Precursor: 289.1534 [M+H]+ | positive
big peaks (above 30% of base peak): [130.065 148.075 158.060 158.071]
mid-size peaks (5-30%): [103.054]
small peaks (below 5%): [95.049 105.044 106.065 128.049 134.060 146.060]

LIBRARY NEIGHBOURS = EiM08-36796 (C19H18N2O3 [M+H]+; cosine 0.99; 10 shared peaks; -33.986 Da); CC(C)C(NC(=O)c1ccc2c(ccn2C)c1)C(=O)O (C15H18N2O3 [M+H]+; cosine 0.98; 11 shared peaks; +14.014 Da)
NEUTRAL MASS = 288.1474
CANDIDATE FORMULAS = C12H24F3O2P (-1.7 ppm), C16H23ClF2 (+1.7 ppm), C14H19F3N2O (+4.1 ppm), C16H20N2O3 (-4.4 ppm), C7H22FN6O3P (-4.8 ppm); 12 CHNOPSFCl formulas within 5 ppm
FORMULA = C16H20N2O3
CLASS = Carboxylic acids and derivatives
SMILES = c1cc2c(ccn2C)cc1C(=O)NC(C(=O)O)C(C)CC
NAME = (2S,3R)-3-methyl-2-(1-methyl-1H-indole-5-carboxamido)pentanoic acid
INSTRUMENT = Orbitrap ID-X
COLLISION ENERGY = NCE 60
